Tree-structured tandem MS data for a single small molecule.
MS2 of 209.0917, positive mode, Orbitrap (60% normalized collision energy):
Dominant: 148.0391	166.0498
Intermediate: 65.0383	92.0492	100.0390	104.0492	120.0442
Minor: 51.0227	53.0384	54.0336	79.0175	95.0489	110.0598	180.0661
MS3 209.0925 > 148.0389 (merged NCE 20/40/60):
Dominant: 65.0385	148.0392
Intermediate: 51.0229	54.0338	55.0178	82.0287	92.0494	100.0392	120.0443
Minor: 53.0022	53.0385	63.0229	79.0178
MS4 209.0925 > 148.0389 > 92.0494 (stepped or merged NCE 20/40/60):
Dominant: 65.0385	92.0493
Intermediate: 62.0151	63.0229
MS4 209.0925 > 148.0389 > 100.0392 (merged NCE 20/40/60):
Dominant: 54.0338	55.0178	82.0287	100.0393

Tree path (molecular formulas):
C10H13N2O3+ -(C2H7NO)-> C8H6NO2+ -(C2O2)-> C6H6N+
C10H13N2O3+ -(C2H7NO)-> C8H6NO2+ -(C4)-> C4H6NO2+
Adduct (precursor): [M+H]+
Empirical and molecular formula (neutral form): C10H12N2O3
Translate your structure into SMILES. COC(=O)c1c[nH]c2c(c1=O)CNCC2
